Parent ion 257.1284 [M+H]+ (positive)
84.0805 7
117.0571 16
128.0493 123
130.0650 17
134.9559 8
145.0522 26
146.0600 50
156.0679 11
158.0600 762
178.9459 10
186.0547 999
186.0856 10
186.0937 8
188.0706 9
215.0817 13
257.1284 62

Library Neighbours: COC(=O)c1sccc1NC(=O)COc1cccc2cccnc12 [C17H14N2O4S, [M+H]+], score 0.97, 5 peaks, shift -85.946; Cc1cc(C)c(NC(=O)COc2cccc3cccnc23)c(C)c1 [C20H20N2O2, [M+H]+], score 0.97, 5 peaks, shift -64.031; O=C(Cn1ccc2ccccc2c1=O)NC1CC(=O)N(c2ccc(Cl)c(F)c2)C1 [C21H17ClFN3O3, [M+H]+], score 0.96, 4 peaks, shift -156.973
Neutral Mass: 256.1212
Candidate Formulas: C15H16N2O2 (-0.2 ppm), C12H20ClF3 (+2.2 ppm), C10H19F3N2S (-3.8 ppm), C10H16F4N2O (+4.9 ppm); 11 CHNOPSFCl formulas within 5 ppm
Formula: C15H16N2O2
Fragments: 186.0547 C11H8NO2+; 158.0600 C10H8NO+; 146.0600 C9H8NO+; 128.0493 C9H6N+
Smiles: CC1CN(C(=O)COc2cccc3cccnc23)C1
Instrument: Orbitrap ID-X
Collision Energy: NCE 15/20/30/60 merged
